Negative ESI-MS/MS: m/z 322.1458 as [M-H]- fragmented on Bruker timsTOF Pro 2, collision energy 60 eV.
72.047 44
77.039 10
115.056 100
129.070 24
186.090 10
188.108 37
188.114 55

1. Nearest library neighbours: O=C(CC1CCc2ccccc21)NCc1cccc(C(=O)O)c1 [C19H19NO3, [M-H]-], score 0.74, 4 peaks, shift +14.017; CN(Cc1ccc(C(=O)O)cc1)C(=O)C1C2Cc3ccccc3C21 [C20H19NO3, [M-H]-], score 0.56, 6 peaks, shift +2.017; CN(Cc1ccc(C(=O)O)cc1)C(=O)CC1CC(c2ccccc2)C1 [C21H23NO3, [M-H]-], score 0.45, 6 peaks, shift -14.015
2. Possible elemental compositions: C15H24F3NOS (0.0 ppm), C20H21NO3 (+2.9 ppm), C12H25N3O5S (+4.9 ppm), C10H22ClF4N5 (+9.6 ppm), C10H25N7OS2 (-9.7 ppm); 32 CHNOPSFCl formulas within 10 ppm
3. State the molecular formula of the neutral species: C20H21NO3
4. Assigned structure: N(C)(Cc1ccc(C(=O)O)cc1)C(=O)CC1CCc2ccccc21
5. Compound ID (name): 4-{[2-(2,3-dihydro-1H-inden-1-yl)-N-methylacetamido]methyl}benzoic acid
